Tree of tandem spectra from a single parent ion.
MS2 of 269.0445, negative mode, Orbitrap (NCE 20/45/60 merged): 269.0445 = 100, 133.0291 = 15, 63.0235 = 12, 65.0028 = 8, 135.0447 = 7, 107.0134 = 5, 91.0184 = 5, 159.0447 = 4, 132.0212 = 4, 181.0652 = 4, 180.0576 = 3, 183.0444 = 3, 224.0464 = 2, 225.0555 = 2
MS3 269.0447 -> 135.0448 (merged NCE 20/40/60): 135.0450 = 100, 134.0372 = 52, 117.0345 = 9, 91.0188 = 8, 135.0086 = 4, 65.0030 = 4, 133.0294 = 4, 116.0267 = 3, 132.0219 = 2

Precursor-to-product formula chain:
C15H9O5- -(C7H2O3)-> C8H7O2-
Identify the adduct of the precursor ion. [M-H]-
Which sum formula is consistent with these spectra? C15H10O5
What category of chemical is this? Isoflav-2-enes
Proposed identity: genistein
Canonical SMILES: O=c1c(-c2ccc(O)cc2)coc2cc(O)cc(O)c12
